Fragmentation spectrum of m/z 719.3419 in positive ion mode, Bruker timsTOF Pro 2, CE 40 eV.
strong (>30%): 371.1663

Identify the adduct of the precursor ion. [2M+Na]+. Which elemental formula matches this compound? C15H23F3N4O2. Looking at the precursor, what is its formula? C30H46F6N8NaO4+.
